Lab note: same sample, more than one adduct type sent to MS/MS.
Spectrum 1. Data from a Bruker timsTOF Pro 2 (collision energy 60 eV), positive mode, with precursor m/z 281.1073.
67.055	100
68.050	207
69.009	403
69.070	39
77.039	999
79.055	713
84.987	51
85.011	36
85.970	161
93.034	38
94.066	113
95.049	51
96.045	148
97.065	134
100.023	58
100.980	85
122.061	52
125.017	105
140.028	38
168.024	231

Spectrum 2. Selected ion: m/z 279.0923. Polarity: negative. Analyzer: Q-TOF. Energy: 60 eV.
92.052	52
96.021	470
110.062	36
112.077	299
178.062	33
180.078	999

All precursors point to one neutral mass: 280.1000 from 281.1073 as [M+H]+; 280.0996 from 279.0923 as [M-H]-.
Q: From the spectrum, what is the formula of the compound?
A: C12H16N4O2S
Q: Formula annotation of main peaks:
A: from the [M+H]+ precursor, 168.024 C6H6N3OS+, 79.055 C6H7+, 77.039 C6H5+, 69.009 C2HN2O+, 68.050 C4H6N+
Q: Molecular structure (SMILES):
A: O=C(Nc1nnc(C2CC2)s1)N1CC2CC(O)C1C2
